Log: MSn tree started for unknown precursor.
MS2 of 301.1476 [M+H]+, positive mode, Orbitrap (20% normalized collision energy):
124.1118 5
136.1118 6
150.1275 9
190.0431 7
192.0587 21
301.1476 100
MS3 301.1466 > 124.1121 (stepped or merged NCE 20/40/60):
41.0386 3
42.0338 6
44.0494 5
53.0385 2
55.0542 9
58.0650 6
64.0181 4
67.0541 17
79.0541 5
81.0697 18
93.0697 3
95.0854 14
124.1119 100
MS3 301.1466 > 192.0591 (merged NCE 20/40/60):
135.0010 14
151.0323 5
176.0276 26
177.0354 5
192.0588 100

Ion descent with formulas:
C16H21N4S+ -(C8H7N3S)-> C8H14N+
C16H21N4S+ -(C7H11N)-> C9H10N3S+
Deduce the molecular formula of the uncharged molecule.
C16H20N4S
What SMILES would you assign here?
n1cnc2sccc2c1N1CC(N2CC3CCCC3C2)C1
